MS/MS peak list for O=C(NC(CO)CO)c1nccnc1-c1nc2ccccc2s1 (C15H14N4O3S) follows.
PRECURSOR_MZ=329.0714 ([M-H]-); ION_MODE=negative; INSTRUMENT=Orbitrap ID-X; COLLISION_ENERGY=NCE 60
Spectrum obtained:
strong (>30%): 41.9980 134.0063
medium (5-30%): 86.0242 57.9751
